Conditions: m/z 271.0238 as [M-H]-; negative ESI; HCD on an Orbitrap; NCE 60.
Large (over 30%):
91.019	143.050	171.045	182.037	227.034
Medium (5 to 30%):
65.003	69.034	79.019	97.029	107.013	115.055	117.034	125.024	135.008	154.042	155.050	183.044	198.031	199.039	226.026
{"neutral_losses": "CO2 (carbon dioxide) to 227.034", "formula": "C14H8O6", "class": "Benzopyrans / 1-benzopyrans", "groups": "carboxylic acid; phenol; benzene ring", "smiles": "O=C(O)c1cc(O)c2c(=O)c3cc(O)ccc3oc2c1"}
